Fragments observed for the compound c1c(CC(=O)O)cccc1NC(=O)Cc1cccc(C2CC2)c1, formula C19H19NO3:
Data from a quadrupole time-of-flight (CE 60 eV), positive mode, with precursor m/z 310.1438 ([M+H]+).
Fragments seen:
Abundant [over 30%]: 131.086 [C10H11+] / 129.070 [C10H9+] / 128.063 [C10H8+] / 116.062 [C9H8+] / 115.055 [C9H7+] / 106.066 [C7H8N+] / 93.058 [C6H7N+] / 91.055 [C7H7+].
